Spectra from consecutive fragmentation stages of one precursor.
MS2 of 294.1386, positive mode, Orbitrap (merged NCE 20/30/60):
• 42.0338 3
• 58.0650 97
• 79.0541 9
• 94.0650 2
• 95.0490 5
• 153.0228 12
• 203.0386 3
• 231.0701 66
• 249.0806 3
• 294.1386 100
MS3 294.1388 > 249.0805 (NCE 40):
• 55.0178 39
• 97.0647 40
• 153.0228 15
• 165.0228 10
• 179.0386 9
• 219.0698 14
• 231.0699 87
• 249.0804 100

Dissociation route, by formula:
C13H20N5OS+ -(C2H7N)-> C11H13N4OS+
- What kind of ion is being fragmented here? [M+H]+
- Which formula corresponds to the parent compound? C13H19N5OS
- Structure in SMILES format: CN(C)CC1(O)CCCN(c2ncnc3scnc23)C1
